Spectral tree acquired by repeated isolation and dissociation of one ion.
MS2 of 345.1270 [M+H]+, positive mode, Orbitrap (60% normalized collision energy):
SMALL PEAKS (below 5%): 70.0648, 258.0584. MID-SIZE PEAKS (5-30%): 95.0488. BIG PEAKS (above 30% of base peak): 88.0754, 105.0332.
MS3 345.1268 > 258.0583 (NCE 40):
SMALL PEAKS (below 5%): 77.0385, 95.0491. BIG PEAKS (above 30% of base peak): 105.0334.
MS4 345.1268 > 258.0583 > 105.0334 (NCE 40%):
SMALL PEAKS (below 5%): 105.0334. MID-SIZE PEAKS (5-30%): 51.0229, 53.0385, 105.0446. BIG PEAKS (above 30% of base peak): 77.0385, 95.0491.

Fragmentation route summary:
C18H21N2O3S+ -(C4H9NO)-> C14H12NO2S+ -(C7H7NOS)-> C7H5O+
FORMULA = C18H20N2O3S
SMILES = Cc1sc(NC(=O)c2ccccc2)c(C(=O)N2CCOCC2)c1C
NAME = N-[4,5-dimethyl-3-(4-morpholinylcarbonyl)-2-thienyl]benzamide
